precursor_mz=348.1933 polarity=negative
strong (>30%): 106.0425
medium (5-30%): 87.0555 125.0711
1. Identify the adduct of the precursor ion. [M-H]-
2. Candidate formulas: C18H27N3O4 (+1.2 ppm), C11H24F5N7 (-2.2 ppm), C13H25F2N7O2 (-9.2 ppm); 28 CHNOPSFCl formulas within 10 ppm
3. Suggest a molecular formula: C18H27N3O4
4. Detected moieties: amide, methoxy, urea, benzene ring
5. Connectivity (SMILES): c1cc(OC)ccc1CCNC(=O)C(C)NC(=O)NCC1CCCO1
6. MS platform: Bruker timsTOF Pro 2
7. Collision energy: 60 eV
8. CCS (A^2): 186.7
